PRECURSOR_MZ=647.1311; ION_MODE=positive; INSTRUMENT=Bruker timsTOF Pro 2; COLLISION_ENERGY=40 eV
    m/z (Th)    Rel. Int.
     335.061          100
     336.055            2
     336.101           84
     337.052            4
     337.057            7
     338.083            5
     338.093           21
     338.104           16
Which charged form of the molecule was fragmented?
[2M+Na]+
Composition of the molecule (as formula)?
C12H16N4O2S2
Canonical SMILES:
CCCn1c(O)nnc1SCC(=O)NCc1cccs1
